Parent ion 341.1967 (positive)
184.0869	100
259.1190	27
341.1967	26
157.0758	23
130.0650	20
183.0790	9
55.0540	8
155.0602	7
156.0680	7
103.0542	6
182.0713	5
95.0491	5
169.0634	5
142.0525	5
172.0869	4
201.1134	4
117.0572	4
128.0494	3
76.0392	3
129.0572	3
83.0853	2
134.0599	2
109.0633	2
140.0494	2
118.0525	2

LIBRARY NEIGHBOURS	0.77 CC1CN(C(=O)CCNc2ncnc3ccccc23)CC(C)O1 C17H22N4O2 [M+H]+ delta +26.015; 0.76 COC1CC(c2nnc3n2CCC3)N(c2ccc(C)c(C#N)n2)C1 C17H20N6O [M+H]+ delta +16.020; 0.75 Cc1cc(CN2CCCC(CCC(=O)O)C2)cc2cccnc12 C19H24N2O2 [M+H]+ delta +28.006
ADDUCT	[M+H]+
CANDIDATE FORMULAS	C19H24N4O2 (-1.5 ppm), C14H24F4N4O (+2.3 ppm), C16H25FN4O3 (-4.8 ppm); 20 CHNOPSFCl formulas within 5 ppm
FORMULA	C19H24N4O2
SMILES	O=C(COC1CCCCC1)N1CCc2[nH]cnc2C1c1cccnc1
INSTRUMENT	Orbitrap ID-X, MSn scans merged into one pseudo-MS2
COLLISION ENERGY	NCE 20/30/40/60 merged
